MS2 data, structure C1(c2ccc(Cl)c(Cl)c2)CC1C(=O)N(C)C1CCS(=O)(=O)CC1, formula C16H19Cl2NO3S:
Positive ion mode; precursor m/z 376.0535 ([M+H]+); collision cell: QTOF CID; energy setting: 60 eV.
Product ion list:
114.047 55 C9H6+
115.054 720 C9H7+
143.049 95 C10H7O+
149.016 251 C9H6Cl+
150.023 207
158.976 41 C7H5Cl2+
160.008 21 C5H6NO3S+
178.018 999
